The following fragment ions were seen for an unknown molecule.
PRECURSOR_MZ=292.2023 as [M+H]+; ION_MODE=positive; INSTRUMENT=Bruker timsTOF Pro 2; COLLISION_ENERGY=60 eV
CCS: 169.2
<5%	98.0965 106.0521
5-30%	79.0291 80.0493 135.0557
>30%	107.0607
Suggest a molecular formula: C16H25N3O2. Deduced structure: CC(O)CC1CCCCCN1C(=O)CCc1cnccn1.
